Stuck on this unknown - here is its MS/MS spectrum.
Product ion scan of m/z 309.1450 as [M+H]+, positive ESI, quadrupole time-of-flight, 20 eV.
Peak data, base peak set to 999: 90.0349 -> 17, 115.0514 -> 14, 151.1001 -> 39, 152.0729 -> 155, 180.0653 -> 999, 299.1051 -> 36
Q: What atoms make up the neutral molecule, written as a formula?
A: C15H20N2O5
Q: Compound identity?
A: 1-{2-[N-methyl-1-(5-methylfuran-2-yl)formamido]acetyl}piperidine-3-carboxylic acid
Q: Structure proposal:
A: C(C(=O)N1CCCC(C(=O)O)C1)N(C)C(=O)c1ccc(C)o1
